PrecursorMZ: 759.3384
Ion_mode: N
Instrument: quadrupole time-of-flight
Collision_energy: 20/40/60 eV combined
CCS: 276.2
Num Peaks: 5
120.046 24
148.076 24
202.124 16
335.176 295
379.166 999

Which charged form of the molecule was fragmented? [2M-H]-. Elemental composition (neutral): C22H24N2O4. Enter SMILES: O=C(CCc1ccc(C(=O)O)cc1)NC1CCN(C(=O)c2ccccc2)CC1.
